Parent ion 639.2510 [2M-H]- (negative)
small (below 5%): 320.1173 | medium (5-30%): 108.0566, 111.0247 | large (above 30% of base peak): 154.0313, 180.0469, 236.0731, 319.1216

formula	C15H17FN4O3
fragments	319.1216 C15H16FN4O3-, 236.0731 C12H11FNO3-, 180.0469 C9H7FNO2-, 154.0313 C7H5FNO2-, 111.0247 C6H4FO-, 108.0566 C5H6N3-
groups	amide; methoxy; benzene ring; aryl fluoride
smiles	COc1ccc(F)cc1C(=O)NCC1CCC(c2ncn[nH]2)O1
name	5-fluoro-2-methoxy-N-{[(2R,5S)-5-(1H-1,2,4-triazol-5-yl)oxolan-2-yl]methyl}benzamide
instrument	Bruker timsTOF Pro 2
collision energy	60 eV
ccs	235.8
